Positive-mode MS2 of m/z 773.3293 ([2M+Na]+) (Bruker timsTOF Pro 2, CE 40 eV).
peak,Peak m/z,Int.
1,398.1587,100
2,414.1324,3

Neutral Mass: 375.1695
Formula: C21H21N5O2
Precursor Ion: C42H42N10NaO4+
Fragments: 398.1587 C21H21N5NaO2+
